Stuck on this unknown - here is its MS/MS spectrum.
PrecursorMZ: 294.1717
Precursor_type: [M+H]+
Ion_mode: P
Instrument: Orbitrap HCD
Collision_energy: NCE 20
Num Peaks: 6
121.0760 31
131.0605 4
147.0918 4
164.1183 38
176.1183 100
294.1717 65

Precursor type [M+H]+; M(neutral) = 294.1717 - 1.0073 = 293.1644 Da.
My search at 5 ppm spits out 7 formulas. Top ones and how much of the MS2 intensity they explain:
C17H19N5 +1.3 ppm, 100%
C9H20F5N5 +1.8 ppm, 0%
C14H20FN5O -2.6 ppm, 100%
C16H24ClN3 -5.0 ppm, 100%
Result: C17H19N5 (+1.3 ppm, RDBE 11). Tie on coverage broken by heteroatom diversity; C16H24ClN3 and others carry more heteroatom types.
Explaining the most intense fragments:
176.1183 C10H14N3+, loss of C7H6N2
164.1183 C9H14N3+, loss of C8H6N2
147.0918 C9H11N2+, loss of C8H9N3
131.0605 C8H7N2+, loss of C9H13N3
121.0760 C7H9N2+, loss of C10H11N3
Candidate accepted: c1ccc(N2CCN(Cc3nc4ccccc4[nH]3)CC2)nc1, C17H19N5.
